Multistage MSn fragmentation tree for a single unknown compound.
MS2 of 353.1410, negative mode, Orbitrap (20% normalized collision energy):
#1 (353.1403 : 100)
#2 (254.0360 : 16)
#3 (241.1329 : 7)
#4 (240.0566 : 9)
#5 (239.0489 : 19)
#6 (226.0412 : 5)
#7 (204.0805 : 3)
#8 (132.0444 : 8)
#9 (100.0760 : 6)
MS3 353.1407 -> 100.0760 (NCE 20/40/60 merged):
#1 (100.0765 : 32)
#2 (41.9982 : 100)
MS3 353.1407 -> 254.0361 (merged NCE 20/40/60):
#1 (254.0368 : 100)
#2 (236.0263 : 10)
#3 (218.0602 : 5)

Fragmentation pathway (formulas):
C21H22ClN2O- -(C16H12ClN)-> C5H10NO-
adduct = [M-H]-
formula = C21H23ClN2O
class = Indoles and derivatives / Indoles
smiles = CC(C)CC(=O)NCC(c1ccccc1Cl)c1c[nH]c2ccccc12
name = N-[2-(2-chlorophenyl)-2-(1H-indol-3-yl)ethyl]-3-methylbutanamide
